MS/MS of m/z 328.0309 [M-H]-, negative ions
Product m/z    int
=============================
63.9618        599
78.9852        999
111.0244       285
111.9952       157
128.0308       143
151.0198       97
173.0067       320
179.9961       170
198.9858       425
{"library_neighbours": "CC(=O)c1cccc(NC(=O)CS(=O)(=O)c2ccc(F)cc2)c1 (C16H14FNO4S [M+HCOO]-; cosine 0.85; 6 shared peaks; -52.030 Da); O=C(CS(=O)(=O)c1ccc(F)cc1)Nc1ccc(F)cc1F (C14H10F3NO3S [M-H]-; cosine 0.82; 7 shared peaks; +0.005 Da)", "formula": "C16H12ClN3OS", "precursor_ion": "C16H11ClN3OS-", "smiles": "c1(-c2ccccc2)nc(NC(=O)c2cccnc2Cl)sc1C", "instrument": "Orbitrap ID-X", "collision_energy": "NCE 60%"}
